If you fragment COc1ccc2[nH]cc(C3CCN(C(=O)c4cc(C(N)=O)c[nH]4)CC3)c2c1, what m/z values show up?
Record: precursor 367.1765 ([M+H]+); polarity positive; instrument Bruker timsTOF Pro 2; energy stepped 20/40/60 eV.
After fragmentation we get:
above 30% of base peak: m/z 84.081 [C5H10N+]; 231.150 [C14H19N2O+]; 350.150 [C20H20N3O3+]
5-30%: m/z 94.029 [C5H4NO+]; 120.008 [C6H2NO2+]; 136.076; 137.035 [C6H5N2O2+]; 367.177 [C20H23N4O3+]
